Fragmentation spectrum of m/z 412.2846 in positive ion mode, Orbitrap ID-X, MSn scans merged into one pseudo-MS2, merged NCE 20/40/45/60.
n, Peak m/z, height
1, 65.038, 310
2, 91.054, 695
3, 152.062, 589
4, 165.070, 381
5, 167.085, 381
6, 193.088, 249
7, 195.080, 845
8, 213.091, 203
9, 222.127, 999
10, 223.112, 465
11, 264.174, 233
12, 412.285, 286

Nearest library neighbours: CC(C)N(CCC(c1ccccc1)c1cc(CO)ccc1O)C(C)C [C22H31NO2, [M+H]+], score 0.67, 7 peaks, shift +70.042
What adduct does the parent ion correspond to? [M+H]+
Elemental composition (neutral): C26H37NO3
Fingerprint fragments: 91.054 = benzyl/tropylium
Substructures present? ester, alcohol, tertiary amine, benzene ring
Candidate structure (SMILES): CC(C)C(=O)Oc1ccc(CO)cc1C(CCN(C(C)C)C(C)C)c1ccccc1
Assigned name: Fesoterodine
